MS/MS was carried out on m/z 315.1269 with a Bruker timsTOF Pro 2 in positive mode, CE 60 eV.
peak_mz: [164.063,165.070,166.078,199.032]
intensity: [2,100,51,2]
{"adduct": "[M+H]+", "neutral_mass": "314.1186", "formula": "C18H19ClN2O", "fragments": "166.078 C13H10+, 165.070 C13H9+", "groups": "amide; secondary amine; benzene ring; pyrrolidine; aryl chloride", "smiles": "O=C(NC(c1ccccc1)c1cccc(Cl)c1)C1CCNC1"}
